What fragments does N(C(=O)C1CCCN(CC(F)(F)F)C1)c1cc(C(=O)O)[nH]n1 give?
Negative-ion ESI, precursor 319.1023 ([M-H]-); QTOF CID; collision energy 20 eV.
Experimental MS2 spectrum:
65.0136 = 5% (C3HN2-)
82.0401 = 3% (C3H4N3-)
189.0865 = 4%
234.0854 = 93%
255.1065 = 5% (C11H13F2N4O-)
275.1118 = 67% (C11H14F3N4O-)
319.1011 = 100% (C12H14F3N4O3-)
